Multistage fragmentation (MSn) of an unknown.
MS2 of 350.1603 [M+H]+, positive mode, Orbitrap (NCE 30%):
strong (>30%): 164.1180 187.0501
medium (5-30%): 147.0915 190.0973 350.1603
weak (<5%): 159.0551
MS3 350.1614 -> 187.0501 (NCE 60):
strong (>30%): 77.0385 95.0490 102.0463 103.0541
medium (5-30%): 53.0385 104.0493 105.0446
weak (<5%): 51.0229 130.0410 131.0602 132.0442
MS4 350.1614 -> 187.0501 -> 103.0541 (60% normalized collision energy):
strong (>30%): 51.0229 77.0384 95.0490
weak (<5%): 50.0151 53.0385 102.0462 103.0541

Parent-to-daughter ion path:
C19H20N5O2+ -(C9H13N3)-> C10H7N2O2+
1. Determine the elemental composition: C19H19N5O2
2. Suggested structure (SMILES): O=C(Cc1n[nH]c(=O)c2ccccc12)NC1CCN(c2ccccn2)C1
